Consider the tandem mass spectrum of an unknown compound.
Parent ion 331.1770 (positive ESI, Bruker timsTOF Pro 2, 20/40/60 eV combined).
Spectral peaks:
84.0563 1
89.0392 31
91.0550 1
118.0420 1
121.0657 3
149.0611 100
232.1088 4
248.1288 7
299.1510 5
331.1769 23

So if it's [M+H]+, the molecule itself is 331.1770 - 1.0073 = 330.1697 Da.
My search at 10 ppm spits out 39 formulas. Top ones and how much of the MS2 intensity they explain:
C10H22N10OS -0.5 ppm, 100%
C17H22N4O3 +1.6 ppm, 100%
C14H23FN4O4 -1.8 ppm, 100%
C12H23ClN8O +4.2 ppm, 100%
C11H23N8O2P +4.7 ppm, 100%
Rather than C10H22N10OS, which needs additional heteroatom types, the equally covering C17H22N4O3 is selected (+1.6 ppm, RDBE 9).
Subformula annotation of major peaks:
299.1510 C16H19N4O2+, loss of methanol (CH4O)
248.1288 C14H18NO3+, loss of C3H5N3
149.0611 C9H9O2+, loss of C8H14N4O
89.0392 C7H5+, loss of C10H18N4O3
Substructure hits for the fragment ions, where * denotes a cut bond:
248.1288 *C1CC(OC)CN1C(=O)c1ccc(COC)cc1
149.0611 *C(=O)c1ccc(COC)cc1
89.0392 *Cc1ccc(*)cc1
Solution: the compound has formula C17H22N4O3 and SMILES COCc1ccc(C(=O)N2CC(OC)CC2c2nncn2C)cc1.
